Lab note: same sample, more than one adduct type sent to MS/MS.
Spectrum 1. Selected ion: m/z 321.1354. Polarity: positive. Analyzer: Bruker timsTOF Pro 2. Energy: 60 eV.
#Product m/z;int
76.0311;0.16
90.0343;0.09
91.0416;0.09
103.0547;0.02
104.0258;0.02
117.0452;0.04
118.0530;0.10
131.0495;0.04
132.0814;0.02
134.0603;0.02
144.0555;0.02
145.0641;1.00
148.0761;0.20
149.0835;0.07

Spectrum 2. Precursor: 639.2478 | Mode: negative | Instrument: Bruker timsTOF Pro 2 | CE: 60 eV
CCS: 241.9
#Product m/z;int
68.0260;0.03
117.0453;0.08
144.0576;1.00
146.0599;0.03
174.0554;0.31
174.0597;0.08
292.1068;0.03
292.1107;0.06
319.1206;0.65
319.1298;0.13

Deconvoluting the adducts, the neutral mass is 320.1281 from 321.1354 as [M+H]+; 320.1275 from 639.2478 as [2M-H]-.
{"formula": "C18H16N4O2", "fragments": "from the [M+H]+ precursor, 148.0761 C9H10NO+; 145.0641 C10H9O+; 91.0416 C6H5N+; 90.0343 C6H4N+; 76.0311 C6H4+", "smiles": "O=C(c1ccc(-n2cnnc2)cc1)N1CCCc2cccc(O)c21"}
